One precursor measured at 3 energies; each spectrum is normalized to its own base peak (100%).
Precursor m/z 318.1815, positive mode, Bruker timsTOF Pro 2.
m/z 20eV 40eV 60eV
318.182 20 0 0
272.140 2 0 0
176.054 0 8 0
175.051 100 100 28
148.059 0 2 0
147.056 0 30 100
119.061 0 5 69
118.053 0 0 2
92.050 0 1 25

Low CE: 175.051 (C9H7N2O2+) most intense. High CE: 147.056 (C8H7N2O+) most intense.
Adduct	[M+H]+
Fragments	175.051 C9H7N2O2+; 147.056 C8H7N2O+; 119.061 C7H7N2+; 92.050 C6H6N+
Formula	C17H23N3O3
Smiles	CCOCC1CCCN(C(=O)c2ccc3c(c2)[nH]c(=O)n3C)C1
